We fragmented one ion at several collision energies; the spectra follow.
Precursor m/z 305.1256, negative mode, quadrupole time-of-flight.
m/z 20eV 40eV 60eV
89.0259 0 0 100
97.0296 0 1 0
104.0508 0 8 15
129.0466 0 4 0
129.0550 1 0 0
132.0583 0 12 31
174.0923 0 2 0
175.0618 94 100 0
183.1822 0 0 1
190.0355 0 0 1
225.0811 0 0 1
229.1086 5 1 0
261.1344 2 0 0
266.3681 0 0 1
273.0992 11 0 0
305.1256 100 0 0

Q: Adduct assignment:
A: [M-H]-
Q: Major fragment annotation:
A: 273.0992 C13H13N4O3-, 175.0618 C8H7N4O-, 132.0583 C7H6N3-
Q: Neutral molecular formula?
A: C14H18N4O4
Q: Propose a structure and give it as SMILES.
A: COCC(C)(CC(=O)O)NC(=O)c1ccc2c(c1)nnn2C
Q: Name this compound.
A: 4-methoxy-3-methyl-3-[(1-methyl-1H-1,2,3-benzotriazol-5-yl)formamido]butanoic acid
